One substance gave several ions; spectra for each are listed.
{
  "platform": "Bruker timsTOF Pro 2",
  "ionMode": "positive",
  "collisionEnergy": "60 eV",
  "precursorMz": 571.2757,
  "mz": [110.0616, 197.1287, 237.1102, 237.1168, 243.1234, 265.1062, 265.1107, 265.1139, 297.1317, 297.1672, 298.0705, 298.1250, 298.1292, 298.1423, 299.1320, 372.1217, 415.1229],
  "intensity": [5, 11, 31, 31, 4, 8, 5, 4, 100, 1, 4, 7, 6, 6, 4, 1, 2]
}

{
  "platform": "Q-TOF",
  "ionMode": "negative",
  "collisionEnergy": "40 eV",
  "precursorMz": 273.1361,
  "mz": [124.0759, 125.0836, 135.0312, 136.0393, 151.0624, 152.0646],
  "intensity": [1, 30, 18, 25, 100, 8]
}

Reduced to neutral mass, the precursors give 274.1432 from 571.2757 as [2M+Na]+, 274.1434 from 273.1361 as [M-H]-.
Q: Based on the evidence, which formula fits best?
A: C14H18N4O2
Q: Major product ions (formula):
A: from the [2M+Na]+ precursor, 297.1317 C14H18N4NaO2+, 265.1062 C13H14N4NaO+, 243.1234 C13H15N4O+
Q: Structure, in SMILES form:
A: COC(C(=O)Nc1nnc(C(C)C)[nH]1)c1ccccc1
